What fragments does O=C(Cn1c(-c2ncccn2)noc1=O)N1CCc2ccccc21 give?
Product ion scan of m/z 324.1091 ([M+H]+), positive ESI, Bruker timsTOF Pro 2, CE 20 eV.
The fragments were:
79.029:2[C4H3N2+] 106.040:5 120.081:17[C8H10N+] 133.052:13[C6H5N4+] 161.047:3[C7H5N4O+] 177.041:94[C7H5N4O2+] 205.036:100[C8H5N4O3+] 324.109:13[C16H14N5O3+]
CCS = 171.5
